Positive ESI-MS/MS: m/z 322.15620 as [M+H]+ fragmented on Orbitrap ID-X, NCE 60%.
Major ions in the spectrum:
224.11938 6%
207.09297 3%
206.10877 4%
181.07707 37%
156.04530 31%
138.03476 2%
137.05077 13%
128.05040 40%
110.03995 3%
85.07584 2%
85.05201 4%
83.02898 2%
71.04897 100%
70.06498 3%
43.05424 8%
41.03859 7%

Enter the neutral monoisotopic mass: 321.1489. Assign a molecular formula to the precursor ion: C16H21FN3O3+. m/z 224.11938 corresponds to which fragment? C11H15FN3O+. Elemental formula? C16H20FN3O3. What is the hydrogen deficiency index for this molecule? 8. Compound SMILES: Cc1cnc(C(=O)N2CCN(C(=O)C3CCCO3)CC2)c(F)c1.
